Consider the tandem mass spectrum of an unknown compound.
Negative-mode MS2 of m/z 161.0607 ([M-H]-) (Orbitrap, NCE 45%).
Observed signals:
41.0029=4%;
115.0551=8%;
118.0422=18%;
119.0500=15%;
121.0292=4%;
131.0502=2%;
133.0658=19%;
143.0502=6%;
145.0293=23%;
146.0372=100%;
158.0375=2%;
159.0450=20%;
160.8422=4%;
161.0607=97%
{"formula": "C10H10O2", "groups": "ketone, phenol, benzene ring", "name": "5-Hydroxy-1-tetralone", "smiles": "O=C1CCCc2c(O)cccc21"}
